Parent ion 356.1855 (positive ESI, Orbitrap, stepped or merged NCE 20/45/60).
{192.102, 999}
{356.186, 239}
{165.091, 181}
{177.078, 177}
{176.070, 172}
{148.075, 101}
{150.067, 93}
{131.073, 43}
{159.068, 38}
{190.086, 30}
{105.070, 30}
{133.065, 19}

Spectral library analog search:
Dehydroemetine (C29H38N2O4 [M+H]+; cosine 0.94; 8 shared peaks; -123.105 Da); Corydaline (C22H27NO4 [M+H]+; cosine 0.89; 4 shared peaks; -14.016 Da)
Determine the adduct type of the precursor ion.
[M+H]+
Anyone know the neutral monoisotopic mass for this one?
355.1784
Formulas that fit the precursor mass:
C21H25NO4 (-0.4 ppm), C14H25N7O2S (-2.3 ppm), C15H26N5O3P (+2.5 ppm), C18H26FNO5 (-3.6 ppm), C12H24F3N7S (+4.6 ppm); 22 CHNOPSFCl formulas within 5 ppm
Formula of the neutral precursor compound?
C21H25NO4
Which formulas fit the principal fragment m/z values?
192.102 C11H14NO2+; 177.078 C10H11NO2+; 165.091 C10H13O2+
What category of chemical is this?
Alkaloids and derivatives / Protoberberine alkaloids and derivatives
Which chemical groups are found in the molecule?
methoxy, tertiary amine, benzene ring
Output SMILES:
c1cc(OC)c(OC)c2c1CC1c3cc(OC)c(OC)cc3CCN1C2
Common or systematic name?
Rotundine
Family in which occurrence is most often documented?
Papaveraceae
